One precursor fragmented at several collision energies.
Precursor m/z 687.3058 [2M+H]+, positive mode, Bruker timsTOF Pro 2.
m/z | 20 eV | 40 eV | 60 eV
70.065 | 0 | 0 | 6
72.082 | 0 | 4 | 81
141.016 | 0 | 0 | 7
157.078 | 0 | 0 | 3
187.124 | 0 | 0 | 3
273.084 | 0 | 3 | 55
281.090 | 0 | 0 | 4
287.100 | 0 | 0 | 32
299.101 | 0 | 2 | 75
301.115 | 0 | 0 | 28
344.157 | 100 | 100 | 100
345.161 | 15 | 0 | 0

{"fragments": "344.157 C19H20F2N3O+, 301.115 C17H15F2N2O+, 273.084 C15H11F2N2O+, 72.082 C4H10N+", "formula": "C19H19F2N3O", "name": "N-{1-[2-(dimethylamino)ethyl]-1H-indol-5-yl}-2,6-difluorobenzamide", "smiles": "CN(C)CCn1ccc2cc(NC(=O)c3c(F)cccc3F)ccc21"}
